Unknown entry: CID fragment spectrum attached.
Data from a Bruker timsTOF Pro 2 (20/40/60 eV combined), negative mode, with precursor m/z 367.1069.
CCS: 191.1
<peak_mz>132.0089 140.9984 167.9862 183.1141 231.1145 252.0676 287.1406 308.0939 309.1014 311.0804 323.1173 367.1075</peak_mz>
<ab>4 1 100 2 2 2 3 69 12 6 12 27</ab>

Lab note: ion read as [M-H]-, so M = 367.1069 + 1.0073 = 368.1142 Da.
Accurate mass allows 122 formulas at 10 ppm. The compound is C17H21ClN2O5 (+0.8 ppm, 8 rings plus double bonds).
Fragment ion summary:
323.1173 C16H20ClN2O3-, loss of carbon dioxide (CO2)
311.0804 C14H16ClN2O4-, loss of C3H4O
309.1014 C15H18ClN2O3-, loss of C2H2O2
308.0939 C15H17ClN2O3-, loss of C2H3O2
287.1406 C16H19N2O3-, loss of CHClO2
167.9862 C7H3ClNO2-, loss of C10H17NO3
132.0089 C7H2NO2-, loss of C10H18ClNO3
Substructure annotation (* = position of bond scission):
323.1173 *COc1ccc(NC(=O)C2CCCCN2C(=O)CC)cc1Cl
311.0804 *N1CCCCC1C(=O)Nc1ccc(OCC(=O)O)c(Cl)c1
309.1014 *Oc1ccc(NC(=O)C2CCCCN2C(=O)CC)cc1Cl
308.0939 *Oc1ccc(NC(=O)C2CCCCN2C(=O)CC)cc1Cl
The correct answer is 2-[2-chloro-4-(1-propanoylpiperidine-2-amido)phenoxy]acetic acid, C17H21ClN2O5, SMILES CCC(=O)N1CCCCC1C(=O)Nc1ccc(OCC(=O)O)c(Cl)c1.
